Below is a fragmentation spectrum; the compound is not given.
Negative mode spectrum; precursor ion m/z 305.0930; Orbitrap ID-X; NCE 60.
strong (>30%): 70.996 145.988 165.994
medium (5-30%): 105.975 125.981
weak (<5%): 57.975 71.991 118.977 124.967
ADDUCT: [M-H]-
FORMULA: C13H17F3N2OS
SMILES: CCC1(CNC(=O)Cc2nc(C(F)(F)F)cs2)CCC1
